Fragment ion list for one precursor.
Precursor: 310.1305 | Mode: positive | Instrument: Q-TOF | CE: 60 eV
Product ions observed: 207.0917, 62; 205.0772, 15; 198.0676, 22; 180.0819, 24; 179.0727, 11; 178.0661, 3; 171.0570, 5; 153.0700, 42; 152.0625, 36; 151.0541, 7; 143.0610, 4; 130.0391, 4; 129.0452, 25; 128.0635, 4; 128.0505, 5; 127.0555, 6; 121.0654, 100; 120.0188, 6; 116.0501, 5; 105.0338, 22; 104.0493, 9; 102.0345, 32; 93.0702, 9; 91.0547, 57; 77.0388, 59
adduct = [M+H]+
neutral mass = 309.1226
precursor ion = C16H16N5O2+
fragments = 180.0819 C13H10N+; 179.0727 C13H9N+; 121.0654 C8H9O+; 105.0338 C7H5O+; 102.0345 C7H4N+; 93.0702 C7H9+; 91.0547 C7H7+; 77.0388 C6H5+
diagnostic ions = 91.0547 = benzyl/tropylium, 77.0388 = phenyl
formula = C16H15N5O2
rdbe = 12
groups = amide; methoxy; benzene ring
smiles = COC(C(=O)Nc1ccc(-c2nnn[nH]2)cc1)c1ccccc1
